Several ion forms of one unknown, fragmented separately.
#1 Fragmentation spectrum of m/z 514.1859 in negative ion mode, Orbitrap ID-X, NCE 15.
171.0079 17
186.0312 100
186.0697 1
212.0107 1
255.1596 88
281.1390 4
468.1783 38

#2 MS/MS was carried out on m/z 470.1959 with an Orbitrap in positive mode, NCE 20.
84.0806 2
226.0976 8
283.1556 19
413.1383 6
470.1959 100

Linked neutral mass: 469.1877 from 514.1859 as [M+HCOO]-, 469.1886 from 470.1959 as [M+H]+
formula: C24H28ClN5O3
fragments: from the [M+H]+ precursor, 413.1383 C21H22ClN4O3+; 283.1556 C16H19N4O+; 226.0976 C13H12N3O+
class: Piperazines
smiles: COc1cc(OC)c(NC(=O)Nc2ccc3nc(N4CCN(C)CC4)cc(C)c3c2)cc1Cl
name: 1-(5-chloro-2,4-dimethoxyphenyl)-3-[4-methyl-2-(4-methylpiperazin-1-yl)quinolin-6-yl]urea
